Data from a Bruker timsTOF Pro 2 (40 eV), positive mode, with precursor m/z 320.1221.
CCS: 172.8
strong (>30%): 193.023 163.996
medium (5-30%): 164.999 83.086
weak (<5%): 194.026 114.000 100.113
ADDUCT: [M+H]+
FORMULA: C13H16F3N3O3
FRAGMENTS: 193.023 C6H4F3N2O2+; 163.996 C5HF3NO2+; 100.113 C6H14N+; 83.086 C6H11+
RDBE: 6
NAME: N-cyclohexyl-2-{[5-(trifluoromethyl)-1,3-oxazol-4-yl]formamido}acetamide
SMILES: O=C(CNC(=O)c1ncoc1C(F)(F)F)NC1CCCCC1
